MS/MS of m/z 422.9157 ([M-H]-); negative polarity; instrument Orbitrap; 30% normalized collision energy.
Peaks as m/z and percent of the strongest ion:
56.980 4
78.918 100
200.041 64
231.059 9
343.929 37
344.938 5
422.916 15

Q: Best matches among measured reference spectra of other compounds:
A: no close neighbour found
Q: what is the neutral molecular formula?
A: C12H13BrN2O4S3
Q: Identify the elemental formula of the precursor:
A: C12H12BrN2O4S3-
Q: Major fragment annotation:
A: 344.938 C11H10BrN2O2S2-, 343.929 C11H9BrN2O2S2-
Q: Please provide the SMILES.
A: CN(c1cccc(NS(=O)(=O)c2ccc(Br)s2)c1)S(C)(=O)=O
